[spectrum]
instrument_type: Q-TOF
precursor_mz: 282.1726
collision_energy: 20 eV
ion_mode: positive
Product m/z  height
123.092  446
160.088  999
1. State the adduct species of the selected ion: [M+H]+
2. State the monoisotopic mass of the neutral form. 281.1640
3. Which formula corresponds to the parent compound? C16H19N5
4. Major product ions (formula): 160.088 C9H10N3+, 123.092 C7H11N2+
5. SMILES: Cc1ccc2ncnc(NC(C)c3cn(C)nc3C)c2c1
6. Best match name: N-[1-(1,3-dimethyl-1H-pyrazol-4-yl)ethyl]-6-methylquinazolin-4-amine
